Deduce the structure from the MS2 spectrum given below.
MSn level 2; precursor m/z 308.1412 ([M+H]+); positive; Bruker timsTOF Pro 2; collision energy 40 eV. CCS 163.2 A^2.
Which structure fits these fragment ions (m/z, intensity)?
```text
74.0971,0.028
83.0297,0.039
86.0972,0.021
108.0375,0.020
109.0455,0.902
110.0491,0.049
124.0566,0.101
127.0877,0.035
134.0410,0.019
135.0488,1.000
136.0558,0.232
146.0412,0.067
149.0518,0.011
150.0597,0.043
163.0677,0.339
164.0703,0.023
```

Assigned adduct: [M+H]+. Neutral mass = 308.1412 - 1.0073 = 307.1339 Da.
How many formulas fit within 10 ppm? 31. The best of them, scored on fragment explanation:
C15H18FN3O3 +2.3 ppm, 91%
C13H15F2N7 -5.8 ppm, 88%
C8H15F2N9O2 +7.3 ppm, 91%
On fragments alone C15H18FN3O3 and C8H15F2N9O2 are a draw. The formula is C15H18FN3O3 (+2.3 ppm, RDBE 8).
Interpretation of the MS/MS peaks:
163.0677 C9H8FN2+, loss of C6H11NO3
150.0597 C8H7FN2+, loss of C7H12NO3
109.0455 C7H6F+, loss of C8H13N3O3; fluorobenzyl
Fragment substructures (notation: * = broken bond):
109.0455 *Cc1ccc(F)cc1
Verdict: CCN(CC)C(=O)Cn1c(Cc2ccc(F)cc2)noc1=O (formula C15H18FN3O3).
